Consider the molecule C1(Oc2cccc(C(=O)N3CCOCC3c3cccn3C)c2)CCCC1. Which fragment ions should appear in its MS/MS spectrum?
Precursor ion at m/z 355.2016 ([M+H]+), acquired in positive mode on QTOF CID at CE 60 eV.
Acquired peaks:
- 65.039(6%) (C5H5+)
- 93.034(75%) (C6H5O+)
- 96.081(3%) (C6H10N+)
- 121.029(100%) (C7H5O2+)
- 124.076(2%) (C7H10NO+)
- 164.071(13%) (C9H10NO2+)
CCS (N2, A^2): 193.9
